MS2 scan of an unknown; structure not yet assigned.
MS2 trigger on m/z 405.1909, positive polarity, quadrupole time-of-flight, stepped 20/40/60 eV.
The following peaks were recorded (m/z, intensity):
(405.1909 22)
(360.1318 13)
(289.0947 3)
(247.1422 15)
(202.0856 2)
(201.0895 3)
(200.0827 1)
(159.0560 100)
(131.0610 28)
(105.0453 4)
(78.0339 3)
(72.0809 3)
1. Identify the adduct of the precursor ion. [M+H]+
2. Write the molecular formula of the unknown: C21H23F3N4O
3. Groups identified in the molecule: amide, tertiary amine, benzene ring, pyridine, imidazole, trifluoromethyl
4. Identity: N-[2-(dimethylamino)ethyl]-2-{imidazo[1,2-a]pyridin-2-yl}-N-{[4-(trifluoromethyl)phenyl]methyl}acetamide
5. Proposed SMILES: CN(C)CCN(Cc1ccc(C(F)(F)F)cc1)C(=O)Cc1cn2ccccc2n1
